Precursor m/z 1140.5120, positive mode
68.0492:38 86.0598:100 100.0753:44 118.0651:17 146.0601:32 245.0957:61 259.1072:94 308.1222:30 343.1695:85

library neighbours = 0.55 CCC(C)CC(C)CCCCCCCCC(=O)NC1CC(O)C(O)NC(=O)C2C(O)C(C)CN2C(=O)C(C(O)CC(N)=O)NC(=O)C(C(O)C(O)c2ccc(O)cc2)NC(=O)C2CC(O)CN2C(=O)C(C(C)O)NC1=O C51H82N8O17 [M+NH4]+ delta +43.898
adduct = [M+H]+
formula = C58H73N7O17
precursor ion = C58H74N7O17+
class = Organic acids and derivatives > Carboxylic acids and derivatives > Amino acids, peptides, and analogues
groups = amide, lactam, phenol, alcohol, benzene ring, pyrrolidine
name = Anidulafungin
smiles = CCCCCOc1ccc(-c2ccc(-c3ccc(C(=O)NC4CC(O)C(O)NC(=O)C5C(O)C(C)CN5C(=O)C(C(C)O)NC(=O)C(C(O)C(O)c5ccc(O)cc5)NC(=O)C5CC(O)CN5C(=O)C(C(C)O)NC4=O)cc3)cc2)cc1
instrument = Orbitrap ID-X, MSn scans merged into one pseudo-MS2
collision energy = NCE 15/20/30/40/60 merged
